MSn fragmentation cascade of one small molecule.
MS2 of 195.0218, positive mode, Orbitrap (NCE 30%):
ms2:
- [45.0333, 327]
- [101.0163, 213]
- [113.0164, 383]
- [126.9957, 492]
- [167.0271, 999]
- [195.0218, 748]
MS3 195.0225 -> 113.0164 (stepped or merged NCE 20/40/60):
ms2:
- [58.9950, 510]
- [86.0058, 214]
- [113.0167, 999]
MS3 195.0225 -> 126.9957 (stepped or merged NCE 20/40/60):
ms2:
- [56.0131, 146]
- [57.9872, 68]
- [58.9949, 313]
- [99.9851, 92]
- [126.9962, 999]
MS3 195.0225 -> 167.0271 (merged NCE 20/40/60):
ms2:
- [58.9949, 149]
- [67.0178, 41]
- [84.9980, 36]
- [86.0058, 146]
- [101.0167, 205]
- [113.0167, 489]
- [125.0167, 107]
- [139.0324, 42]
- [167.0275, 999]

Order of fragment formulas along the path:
C8H7N2O2S+ -(C4H2O2)-> C4H5N2S+
C8H7N2O2S+ -(C4H4O)-> C4H3N2OS+
C8H7N2O2S+ -(CO)-> C7H7N2OS+
Q: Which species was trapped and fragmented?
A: [M+H-H2O]+
Q: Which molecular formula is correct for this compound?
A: C8H8N2O3S
Q: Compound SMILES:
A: C(=O)(O)C1CC(=O)N(c2nccs2)C1
